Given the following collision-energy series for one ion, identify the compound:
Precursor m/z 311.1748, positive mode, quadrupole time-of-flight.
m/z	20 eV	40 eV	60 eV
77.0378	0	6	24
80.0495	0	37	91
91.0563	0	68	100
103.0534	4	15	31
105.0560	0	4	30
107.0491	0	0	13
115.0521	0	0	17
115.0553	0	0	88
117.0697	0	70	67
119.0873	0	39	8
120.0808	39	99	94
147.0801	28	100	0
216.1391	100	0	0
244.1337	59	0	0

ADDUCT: [M+H]+
FRAGMENTS: 244.1337 C15H18NO2+; 216.1391 C14H18NO+; 147.0801 C10H11O+; 120.0808 C8H10N+; 117.0697 C9H9+; 115.0553 C9H7+; 107.0491 C7H7O+; 105.0560 C7H7N+
FORMULA: C19H22N2O2
SMILES: O=C(COc1ccc2c(c1)CCC2)N1CCCC1c1ccc[nH]1
